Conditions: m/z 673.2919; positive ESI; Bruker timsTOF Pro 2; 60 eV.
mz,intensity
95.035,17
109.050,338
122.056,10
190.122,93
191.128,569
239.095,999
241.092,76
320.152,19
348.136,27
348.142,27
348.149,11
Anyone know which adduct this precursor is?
[2M+Na]+
Formula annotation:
C17H24FNO2S
Note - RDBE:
6
Name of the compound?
N-(cyclohexylmethyl)-2-[(4-fluorophenyl)methanesulfinyl]propanamide
Which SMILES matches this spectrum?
CC(C(=O)NCC1CCCCC1)S(=O)Cc1ccc(F)cc1
